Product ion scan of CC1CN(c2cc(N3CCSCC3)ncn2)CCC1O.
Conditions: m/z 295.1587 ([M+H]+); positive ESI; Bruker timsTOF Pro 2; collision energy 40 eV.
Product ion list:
149.082 -- 0.08 (C7H9N4+)
175.098 -- 0.06 (C9H11N4+)
181.055 -- 0.06 (C7H9N4S+)
209.086 -- 0.79 (C9H13N4S+)
217.146 -- 0.06 (C12H17N4+)
221.140 -- 0.43 (C11H17N4O+)
235.102 -- 0.21 (C11H15N4S+)
235.156 -- 0.52 (C12H19N4O+)
249.118 -- 0.46 (C12H17N4S+)
267.128 -- 0.24 (C12H19N4OS+)
277.149 -- 0.56 (C14H21N4S+)
295.159 -- 1.00 (C14H23N4OS+)
